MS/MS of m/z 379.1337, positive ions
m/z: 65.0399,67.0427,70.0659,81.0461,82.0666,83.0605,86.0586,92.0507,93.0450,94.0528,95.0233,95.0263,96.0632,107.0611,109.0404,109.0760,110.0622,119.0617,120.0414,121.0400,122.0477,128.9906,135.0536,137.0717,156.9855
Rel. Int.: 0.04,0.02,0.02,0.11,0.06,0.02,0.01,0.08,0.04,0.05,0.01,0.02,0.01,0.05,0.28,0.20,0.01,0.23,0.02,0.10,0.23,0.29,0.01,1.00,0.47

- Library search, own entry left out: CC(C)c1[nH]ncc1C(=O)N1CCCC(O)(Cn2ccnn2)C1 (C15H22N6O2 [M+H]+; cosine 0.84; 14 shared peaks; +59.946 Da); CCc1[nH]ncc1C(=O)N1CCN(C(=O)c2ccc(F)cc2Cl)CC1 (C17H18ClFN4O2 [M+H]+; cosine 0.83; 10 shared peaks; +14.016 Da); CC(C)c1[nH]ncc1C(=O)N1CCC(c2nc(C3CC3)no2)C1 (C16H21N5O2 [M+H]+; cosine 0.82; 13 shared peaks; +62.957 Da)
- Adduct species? [M+H]+
- Formulas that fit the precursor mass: C17H27ClO5S (-0.9 ppm), C18H20ClFN4O2 (+1.4 ppm), C24H15FN4 (-4.4 ppm), C15H20F2N2O7 (+6.8 ppm); 131 CHNOPSFCl formulas within 10 ppm
- What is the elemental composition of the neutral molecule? C18H20ClFN4O2
- Key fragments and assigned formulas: 156.9855 C7H3ClFO+; 128.9906 C6H3ClF+; 109.0760 C6H9N2+
- Which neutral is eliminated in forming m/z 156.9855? C11H18N4O
- Rings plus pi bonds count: 10
- Compound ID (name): 1-(4-chloro-2-fluorobenzoyl)-4-[5-(propan-2-yl)-1H-pyrazole-4-carbonyl]piperazine
- Tentative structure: CC(C)c1[nH]ncc1C(=O)N1CCN(C(=O)c2ccc(Cl)cc2F)CC1
- Which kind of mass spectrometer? Bruker timsTOF Pro 2
- Energy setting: 60 eV
- CCS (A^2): 193.2
